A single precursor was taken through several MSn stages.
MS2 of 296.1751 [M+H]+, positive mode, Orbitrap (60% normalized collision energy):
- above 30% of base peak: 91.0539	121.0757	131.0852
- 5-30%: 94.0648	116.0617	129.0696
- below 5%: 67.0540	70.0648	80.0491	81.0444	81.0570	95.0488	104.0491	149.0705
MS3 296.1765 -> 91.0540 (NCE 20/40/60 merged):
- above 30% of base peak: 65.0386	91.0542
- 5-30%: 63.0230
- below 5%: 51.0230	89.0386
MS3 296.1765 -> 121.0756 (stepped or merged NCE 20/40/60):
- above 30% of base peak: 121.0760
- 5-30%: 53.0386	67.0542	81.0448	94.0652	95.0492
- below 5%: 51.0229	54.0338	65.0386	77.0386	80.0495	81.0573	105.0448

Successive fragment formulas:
C18H22N3O+ -(C11H15N3O)-> C7H7+
C18H22N3O+ -(C11H13NO)-> C7H9N2+
formula: C18H21N3O
smiles: c1(C2CCCN2C(=O)C2CCc3[nH]ncc3C2)ccccc1
